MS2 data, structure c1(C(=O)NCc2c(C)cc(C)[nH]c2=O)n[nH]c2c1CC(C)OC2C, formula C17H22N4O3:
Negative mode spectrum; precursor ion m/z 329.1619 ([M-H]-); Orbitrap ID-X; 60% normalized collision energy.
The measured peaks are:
194.0929	4	C9H12N3O2-
150.0666	11	C7H8N3O-
122.0604	9
107.0609	19	C6H7N2-
41.9981	100	CNO-
